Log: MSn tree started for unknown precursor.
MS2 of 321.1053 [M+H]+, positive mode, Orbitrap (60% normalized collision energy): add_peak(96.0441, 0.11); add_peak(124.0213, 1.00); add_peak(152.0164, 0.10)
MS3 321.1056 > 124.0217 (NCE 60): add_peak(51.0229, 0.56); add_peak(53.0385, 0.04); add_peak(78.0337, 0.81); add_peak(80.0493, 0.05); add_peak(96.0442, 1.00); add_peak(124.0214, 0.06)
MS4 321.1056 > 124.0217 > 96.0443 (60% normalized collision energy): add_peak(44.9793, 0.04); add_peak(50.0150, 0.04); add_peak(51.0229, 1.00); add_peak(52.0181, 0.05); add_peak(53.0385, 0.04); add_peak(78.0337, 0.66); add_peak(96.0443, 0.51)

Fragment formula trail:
C19H17N2OS+ -(C13H11NO)-> C6H6NS+
FORMULA: C19H16N2OS
SMILES: O=C(CSc1ccccn1)N(c1ccccc1)c1ccccc1
